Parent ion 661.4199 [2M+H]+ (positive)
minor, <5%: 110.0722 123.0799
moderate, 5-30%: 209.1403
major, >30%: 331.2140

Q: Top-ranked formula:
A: C18H26N4O2
Q: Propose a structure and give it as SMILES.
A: COC1CC(c2nnc3n2CCC3)N(C(=O)C=C2CCCCC2)C1
Q: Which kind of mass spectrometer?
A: Bruker timsTOF Pro 2
Q: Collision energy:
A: 40 eV
Q: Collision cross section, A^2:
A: 262.0
